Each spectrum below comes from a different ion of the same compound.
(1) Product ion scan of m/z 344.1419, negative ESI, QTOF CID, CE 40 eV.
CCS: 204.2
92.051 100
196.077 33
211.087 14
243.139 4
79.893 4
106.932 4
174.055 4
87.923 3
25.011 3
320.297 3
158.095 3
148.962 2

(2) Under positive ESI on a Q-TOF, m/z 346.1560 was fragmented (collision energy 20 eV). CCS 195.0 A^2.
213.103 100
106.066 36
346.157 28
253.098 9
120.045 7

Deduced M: 345.1492 from 344.1419 as [M-H]-; 345.1487 from 346.1560 as [M+H]+.
1. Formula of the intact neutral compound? C21H19N3O2
2. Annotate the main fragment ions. from the [M+H]+ precursor, 253.098 C15H13N2O2+, 213.103 C13H13N2O+, 120.045 C7H6NO+, 106.066 C7H8N+
3. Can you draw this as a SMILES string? O=C(CNc1ccccc1)Nc1ccc(C(=O)Nc2ccccc2)cc1
